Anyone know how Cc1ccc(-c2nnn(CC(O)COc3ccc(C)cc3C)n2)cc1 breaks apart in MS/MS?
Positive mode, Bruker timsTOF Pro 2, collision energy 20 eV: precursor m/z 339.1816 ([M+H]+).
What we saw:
Dominant: [339.1820 [C19H23N4O2+] 161.0968 [C11H13O+] 161.0828 [C8H9N4+]]
Intermediate: [311.1760 217.1087 [C11H13N4O+] 189.1028 163.0876 135.0811 [C9H11O+] 133.1015 [C10H13+] 119.0494 [C8H7O+] 118.0654]
Minor: [143.0866 [C11H11+]]
